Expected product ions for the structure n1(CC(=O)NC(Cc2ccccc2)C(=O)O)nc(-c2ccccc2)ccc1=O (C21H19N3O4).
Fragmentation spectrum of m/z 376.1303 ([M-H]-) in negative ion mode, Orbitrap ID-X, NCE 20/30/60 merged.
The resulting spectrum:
- big peaks (> 30 %): 118.0653 [C8H8N-] / 147.0440 / 157.0521 / 158.0599 [C10H8NO-] / 164.0704 [C9H10NO2-] / 173.0707 [C10H9N2O-] / 190.0496 [C10H8NO3-] / 376.1282 [C21H18N3O4-]
